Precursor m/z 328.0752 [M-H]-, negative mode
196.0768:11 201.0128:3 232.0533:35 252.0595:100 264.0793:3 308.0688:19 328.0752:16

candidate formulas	C15H17ClFNO4 (-1.6 ppm), C8H17ClFN7O2S (-3.7 ppm), C9H21ClN5O2PS (-5.3 ppm), C13H16FN3O4S (-6.3 ppm); 72 CHNOPSFCl formulas within 10 ppm
formula	C15H17ClFNO4
smiles	COCC1(C(=O)O)CCCN1C(=O)c1ccc(C)c(Cl)c1F
instrument	Bruker timsTOF Pro 2
collision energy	20 eV
ccs	171.2
